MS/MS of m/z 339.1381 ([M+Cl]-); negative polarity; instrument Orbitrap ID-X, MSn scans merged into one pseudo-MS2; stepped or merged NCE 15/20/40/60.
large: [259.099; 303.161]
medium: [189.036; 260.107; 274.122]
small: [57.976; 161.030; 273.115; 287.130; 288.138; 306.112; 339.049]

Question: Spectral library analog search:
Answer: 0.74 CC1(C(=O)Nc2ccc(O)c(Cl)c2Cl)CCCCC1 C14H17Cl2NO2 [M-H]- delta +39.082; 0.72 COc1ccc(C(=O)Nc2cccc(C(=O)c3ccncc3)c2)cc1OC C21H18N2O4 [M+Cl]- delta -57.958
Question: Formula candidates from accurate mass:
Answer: C11H21F5N4 (+0.2 ppm), C19H20N4 (-0.3 ppm), C16H29FS2 (-2.5 ppm), C18H24O4 (+4.1 ppm), C16H21FN4O (-4.1 ppm); 9 CHNOPSFCl formulas within 5 ppm
Question: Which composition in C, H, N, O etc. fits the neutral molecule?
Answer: C19H20N4
Question: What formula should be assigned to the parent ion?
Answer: C19H20ClN4-
Question: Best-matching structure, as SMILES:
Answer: CCCc1nc2c(C)cc(-c3nc4ccccc4n3C)cc2[nH]1
